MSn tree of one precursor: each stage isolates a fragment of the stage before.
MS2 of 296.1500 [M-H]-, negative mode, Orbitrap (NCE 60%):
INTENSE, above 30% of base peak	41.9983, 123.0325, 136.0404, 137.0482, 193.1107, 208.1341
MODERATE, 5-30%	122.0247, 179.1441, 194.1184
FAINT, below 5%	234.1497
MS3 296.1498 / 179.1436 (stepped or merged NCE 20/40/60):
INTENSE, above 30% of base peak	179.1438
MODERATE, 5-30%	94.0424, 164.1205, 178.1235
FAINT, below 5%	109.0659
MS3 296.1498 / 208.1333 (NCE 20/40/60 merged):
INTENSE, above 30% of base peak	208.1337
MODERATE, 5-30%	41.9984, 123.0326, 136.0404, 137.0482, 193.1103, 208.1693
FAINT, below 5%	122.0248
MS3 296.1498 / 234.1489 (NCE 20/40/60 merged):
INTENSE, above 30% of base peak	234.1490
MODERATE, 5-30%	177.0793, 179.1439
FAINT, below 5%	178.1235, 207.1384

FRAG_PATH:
C15H22NO5-, minus C3H4O3 gives C12H18NO2-
C15H22NO5-, minus CH2O3 gives C14H20NO2-
Elemental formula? C15H23NO5
Molecule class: Carboxylic acids and derivatives / Amino acids, peptides, and analogues
Which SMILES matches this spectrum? CCCCCCC1=C(C)C(=O)N(C(C(=O)O)C(C)O)C1=O
